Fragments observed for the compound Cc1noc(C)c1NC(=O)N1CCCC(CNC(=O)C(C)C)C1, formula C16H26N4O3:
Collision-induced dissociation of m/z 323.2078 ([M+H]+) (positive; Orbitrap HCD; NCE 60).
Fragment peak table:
dominant (30-100%): 141.103. intermediate (5-30%): 96.081; 72.081; 98.097; 44.050; 43.054; 41.039; 81.070. minor (0-5%): 55.054; 71.049; 79.054; 124.076.
